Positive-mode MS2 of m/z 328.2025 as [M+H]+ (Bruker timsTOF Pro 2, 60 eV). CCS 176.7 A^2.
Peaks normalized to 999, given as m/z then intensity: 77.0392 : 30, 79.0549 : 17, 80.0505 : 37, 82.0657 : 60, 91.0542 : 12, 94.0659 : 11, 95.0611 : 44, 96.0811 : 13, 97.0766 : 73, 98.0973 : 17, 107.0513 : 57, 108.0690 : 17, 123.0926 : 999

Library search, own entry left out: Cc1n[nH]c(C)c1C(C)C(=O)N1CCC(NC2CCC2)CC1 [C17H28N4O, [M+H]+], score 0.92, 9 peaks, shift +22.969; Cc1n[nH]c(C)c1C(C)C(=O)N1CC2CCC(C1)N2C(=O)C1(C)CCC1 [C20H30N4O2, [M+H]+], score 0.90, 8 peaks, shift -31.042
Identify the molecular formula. C19H25N3O2
Main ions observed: 123.0926 C7H11N2+, 97.0766 C5H9N2+, 95.0611 C5H7N2+, 82.0657 C5H8N+, 80.0505 C5H6N+, 77.0392 C6H5+
Interpret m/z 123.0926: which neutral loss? C12H15NO2
Diagnostic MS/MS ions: 77.0392 = phenyl
What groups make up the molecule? amide, benzene ring, pyrazole
What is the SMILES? Cc1cc(C)n(C(C)C(=O)N2Cc3ccccc3OC(C)(C)C2)n1
